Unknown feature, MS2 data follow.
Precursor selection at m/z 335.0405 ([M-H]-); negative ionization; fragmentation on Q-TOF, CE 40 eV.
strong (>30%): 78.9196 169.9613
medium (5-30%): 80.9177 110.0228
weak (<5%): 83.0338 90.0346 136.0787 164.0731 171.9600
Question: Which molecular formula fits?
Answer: C15H17BrN2O2
Question: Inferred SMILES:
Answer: O=C(CNC(=O)C1CC=CCC1)Nc1ccccc1Br
